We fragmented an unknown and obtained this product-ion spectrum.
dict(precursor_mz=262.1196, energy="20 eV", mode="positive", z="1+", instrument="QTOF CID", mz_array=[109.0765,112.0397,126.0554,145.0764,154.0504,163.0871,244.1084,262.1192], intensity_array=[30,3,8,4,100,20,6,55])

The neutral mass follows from [M+H]+ as 262.1196 - 1.0073 = 261.1123 Da.
Exam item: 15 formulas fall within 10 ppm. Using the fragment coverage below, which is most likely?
C10H16FN3O4 -0.6 ppm, 82%
C13H15N3O3 +3.8 ppm, 100%
C10H19N3O3S -9.1 ppm, 82%
Most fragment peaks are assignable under C13H15N3O3, so it is kept (+3.8 ppm, RDBE 8).
Explaining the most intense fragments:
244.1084 C13H14N3O2+, loss of water (H2O)
163.0871 C9H11N2O+, loss of C4H5NO2
154.0504 C7H8NO3+, loss of C6H8N2
126.0554 C6H8NO2+, loss of C7H8N2O
109.0765 C6H9N2+, loss of C7H7NO3
Product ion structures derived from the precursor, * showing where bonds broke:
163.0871 *CCC(=O)Nc1cccc(C)n1
154.0504 *C(=O)CCN1C(=O)CCC1=O
126.0554 *CCN1C(=O)CCC1=O
109.0765 *Nc1cccc(C)n1
The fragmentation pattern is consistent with O=C(CCN1C(=O)CCC1=O)Nc1cccc(C)n1, formula C13H15N3O3.
